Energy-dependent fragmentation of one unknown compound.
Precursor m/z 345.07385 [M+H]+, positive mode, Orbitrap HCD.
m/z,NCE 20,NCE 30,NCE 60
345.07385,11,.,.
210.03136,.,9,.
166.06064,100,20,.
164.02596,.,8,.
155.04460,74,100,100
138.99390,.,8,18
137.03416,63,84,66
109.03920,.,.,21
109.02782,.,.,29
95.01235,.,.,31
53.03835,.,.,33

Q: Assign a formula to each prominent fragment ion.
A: 166.06064 C7H8N3O2+; 137.03416 C6H5N2O2+; 109.03920 C5H5N2O+
Q: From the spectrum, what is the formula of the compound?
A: C16H13ClN4O3
Q: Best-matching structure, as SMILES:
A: Cn1nc(C(=O)NCc2cc(-c3ccc(Cl)cc3)on2)ccc1=O
